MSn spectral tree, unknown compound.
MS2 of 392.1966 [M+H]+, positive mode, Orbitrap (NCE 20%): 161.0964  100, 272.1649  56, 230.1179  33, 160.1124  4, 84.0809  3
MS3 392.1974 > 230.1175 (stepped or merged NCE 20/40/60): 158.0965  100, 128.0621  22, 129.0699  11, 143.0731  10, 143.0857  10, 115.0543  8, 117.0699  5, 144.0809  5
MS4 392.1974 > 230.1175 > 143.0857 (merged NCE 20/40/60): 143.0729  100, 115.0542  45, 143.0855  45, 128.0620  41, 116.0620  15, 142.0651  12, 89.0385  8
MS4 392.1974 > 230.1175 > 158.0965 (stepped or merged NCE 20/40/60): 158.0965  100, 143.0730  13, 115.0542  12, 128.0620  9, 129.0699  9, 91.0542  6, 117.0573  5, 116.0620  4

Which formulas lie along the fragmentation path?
C23H26N3O3+ -(C9H10N2O)-> C14H16NO2+ -(C3H5NO2)-> C11H11+
C23H26N3O3+ -(C9H10N2O)-> C14H16NO2+ -(C3H4O2)-> C11H12N+
{"formula": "C23H25N3O3", "smiles": "N#Cc1cccnc1OC1CCN(C(=O)C2(c3ccccc3)CCOCC2)CC1"}
